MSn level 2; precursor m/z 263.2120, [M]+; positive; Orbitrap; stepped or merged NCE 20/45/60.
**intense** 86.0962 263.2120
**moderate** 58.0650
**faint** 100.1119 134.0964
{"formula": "C16H27N2O+", "smiles": "CC[N+](CC)(CC)CC(=O)Nc1c(C)cccc1C"}
